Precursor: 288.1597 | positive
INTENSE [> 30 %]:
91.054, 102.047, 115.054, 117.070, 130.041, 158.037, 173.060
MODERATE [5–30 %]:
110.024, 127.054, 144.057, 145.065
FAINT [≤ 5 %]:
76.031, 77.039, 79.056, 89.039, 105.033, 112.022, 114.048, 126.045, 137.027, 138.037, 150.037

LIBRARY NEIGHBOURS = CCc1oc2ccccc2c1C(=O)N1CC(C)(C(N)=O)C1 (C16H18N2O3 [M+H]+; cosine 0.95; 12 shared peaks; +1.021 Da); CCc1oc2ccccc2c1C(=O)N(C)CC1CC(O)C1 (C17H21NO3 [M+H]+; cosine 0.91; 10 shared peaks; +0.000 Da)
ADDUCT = [M+H]+
CANDIDATE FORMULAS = C17H21NO3 (+1.0 ppm), C15H23F2NS (+1.7 ppm), C11H22N5O2P (+4.6 ppm), C10H18FN7O2 (+6.3 ppm); 16 CHNOPSFCl formulas within 10 ppm
FORMULA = C17H21NO3
SMILES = o1c(CC)c(C(=O)NCC2CCOCC2)c2ccccc12
INSTRUMENT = Bruker timsTOF Pro 2
COLLISION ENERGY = 60 eV
CCS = 169.4
